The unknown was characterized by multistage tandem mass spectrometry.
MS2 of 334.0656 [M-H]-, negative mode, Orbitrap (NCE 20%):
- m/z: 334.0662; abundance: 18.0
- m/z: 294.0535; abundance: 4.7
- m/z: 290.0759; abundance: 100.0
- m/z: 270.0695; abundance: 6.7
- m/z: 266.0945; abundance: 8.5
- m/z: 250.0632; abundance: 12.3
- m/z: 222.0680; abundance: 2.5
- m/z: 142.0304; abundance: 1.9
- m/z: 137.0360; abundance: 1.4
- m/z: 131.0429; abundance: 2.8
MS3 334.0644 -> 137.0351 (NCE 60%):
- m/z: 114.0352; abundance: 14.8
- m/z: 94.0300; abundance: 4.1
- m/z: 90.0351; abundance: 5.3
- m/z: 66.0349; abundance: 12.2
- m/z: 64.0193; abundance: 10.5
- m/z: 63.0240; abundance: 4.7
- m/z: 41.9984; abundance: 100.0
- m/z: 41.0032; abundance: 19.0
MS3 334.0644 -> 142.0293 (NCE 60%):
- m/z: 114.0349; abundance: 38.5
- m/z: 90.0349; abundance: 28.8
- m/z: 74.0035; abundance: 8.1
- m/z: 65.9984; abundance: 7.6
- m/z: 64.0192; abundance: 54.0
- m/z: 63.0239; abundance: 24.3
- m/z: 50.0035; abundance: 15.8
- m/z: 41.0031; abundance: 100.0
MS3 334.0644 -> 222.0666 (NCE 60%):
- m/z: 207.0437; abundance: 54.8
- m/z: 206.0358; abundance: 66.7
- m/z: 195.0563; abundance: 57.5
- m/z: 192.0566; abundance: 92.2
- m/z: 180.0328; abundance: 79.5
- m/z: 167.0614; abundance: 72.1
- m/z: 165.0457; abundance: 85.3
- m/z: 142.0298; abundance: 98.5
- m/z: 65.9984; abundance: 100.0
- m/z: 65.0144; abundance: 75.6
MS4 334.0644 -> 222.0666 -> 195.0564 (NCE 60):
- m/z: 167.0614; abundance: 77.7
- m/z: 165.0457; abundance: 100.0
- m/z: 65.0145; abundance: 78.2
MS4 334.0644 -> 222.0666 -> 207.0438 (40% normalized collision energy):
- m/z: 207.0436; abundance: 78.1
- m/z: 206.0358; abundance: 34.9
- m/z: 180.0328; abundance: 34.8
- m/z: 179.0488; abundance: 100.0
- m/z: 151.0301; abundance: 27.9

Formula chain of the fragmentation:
C15H10F2N3O4- -(C6H6F2N2O3)-> C9H4NO-
C15H10F2N3O4- -(C2H2F2O3)-> C13H8N3O- -(CHN)-> C12H7N2O-
C15H10F2N3O4- -(C2H2F2O3)-> C13H8N3O- -(CH3)-> C12H5N3O-
What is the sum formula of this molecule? C15H11F2N3O4. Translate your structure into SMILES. Cn1ncc(C(=O)Nc2ccc3oc(C(=O)O)cc3c2)c1C(F)F.
